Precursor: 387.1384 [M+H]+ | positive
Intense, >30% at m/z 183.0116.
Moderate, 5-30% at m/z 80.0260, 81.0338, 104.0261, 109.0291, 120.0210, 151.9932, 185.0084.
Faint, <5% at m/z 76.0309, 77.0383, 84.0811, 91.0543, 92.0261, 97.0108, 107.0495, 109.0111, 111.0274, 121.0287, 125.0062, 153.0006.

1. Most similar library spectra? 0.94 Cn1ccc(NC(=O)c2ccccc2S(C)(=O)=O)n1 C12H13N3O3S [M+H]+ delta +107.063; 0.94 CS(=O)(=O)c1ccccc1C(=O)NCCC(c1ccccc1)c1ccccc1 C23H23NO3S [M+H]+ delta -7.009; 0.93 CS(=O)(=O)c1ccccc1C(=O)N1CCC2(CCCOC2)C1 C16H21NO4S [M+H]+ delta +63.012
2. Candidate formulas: C20H22N2O4S (+2.8 ppm), C8H23ClF3N8O2P (-2.8 ppm), C9H22ClF3N6O5 (+4.9 ppm), C13H19FN8O3S (+6.8 ppm), C16H24ClN4O3P (+9.5 ppm); 138 CHNOPSFCl formulas within 10 ppm
3. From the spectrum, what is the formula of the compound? C20H22N2O4S
4. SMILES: CS(=O)(=O)c1ccccc1C(=O)N1CCCC(C(=O)Nc2ccccc2)C1
5. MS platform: Bruker timsTOF Pro 2
6. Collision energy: 60 eV
7. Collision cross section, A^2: 184.6
